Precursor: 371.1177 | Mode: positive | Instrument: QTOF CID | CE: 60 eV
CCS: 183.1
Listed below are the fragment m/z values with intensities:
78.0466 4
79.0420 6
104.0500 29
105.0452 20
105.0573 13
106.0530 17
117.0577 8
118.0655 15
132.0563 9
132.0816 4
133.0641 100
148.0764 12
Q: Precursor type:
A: [M+H]+
Q: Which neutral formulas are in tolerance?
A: C18H18N4O3S (+1.2 ppm), C11H12F6N8 (+4.1 ppm), C21H20FO3P (-8.1 ppm); 123 CHNOPSFCl formulas within 10 ppm
Q: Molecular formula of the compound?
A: C18H18N4O3S
Q: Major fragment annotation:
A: 148.0764 C9H10NO+; 132.0563 C7H6N3+; 118.0655 C8H8N+; 105.0573 C7H7N+; 104.0500 C7H6N+
Q: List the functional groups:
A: amide, aniline nitrogen, sulfonamide, benzene ring, pyrazole
Q: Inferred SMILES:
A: CC(=O)N1c2ccc(S(=O)(=O)Nc3cccc4cn[nH]c34)cc2CC1C
